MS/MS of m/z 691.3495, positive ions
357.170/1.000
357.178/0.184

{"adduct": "[2M+Na]+", "neutral_mass": "334.1794", "formula": "C20H22N4O", "precursor_ion": "C40H44N8NaO2+", "fragments": "357.170 C20H22N4NaO+", "instrument": "Bruker timsTOF Pro 2", "collision_energy": "40 eV", "ccs": "276.5"}
